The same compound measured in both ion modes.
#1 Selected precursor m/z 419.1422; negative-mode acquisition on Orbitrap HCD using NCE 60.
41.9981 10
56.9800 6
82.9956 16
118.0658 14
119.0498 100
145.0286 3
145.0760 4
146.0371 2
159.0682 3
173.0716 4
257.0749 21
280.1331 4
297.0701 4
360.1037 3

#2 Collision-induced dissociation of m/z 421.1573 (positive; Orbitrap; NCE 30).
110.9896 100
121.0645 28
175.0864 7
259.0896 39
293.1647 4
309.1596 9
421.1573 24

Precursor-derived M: 420.1495 from 419.1422 as [M-H]-, 420.1500 from 421.1573 as [M+H]+.
- Give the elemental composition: C24H24N2O3S
- Major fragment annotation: from the [M+H]+ precursor, 309.1596 C19H21N2O2+; 259.0896 C14H15N2OS+; 175.0864 C10H11N2O+; 121.0645 C8H9O+; 110.9896 C5H3OS+
- Give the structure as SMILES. c1csc(C(=O)N2CCc3ccc(NC(=O)CCc4ccc(OC)cc4)cc3C2)c1
